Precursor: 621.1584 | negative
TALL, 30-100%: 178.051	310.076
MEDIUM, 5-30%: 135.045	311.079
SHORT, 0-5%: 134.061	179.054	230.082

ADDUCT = [2M-H]-
FORMULA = C14H17NO5S
SMILES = CC1(NC(=O)Cc2cccc(C(=O)O)c2)CCS(=O)(=O)C1
INSTRUMENT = Bruker timsTOF Pro 2
COLLISION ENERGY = 40 eV
CCS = 239.8
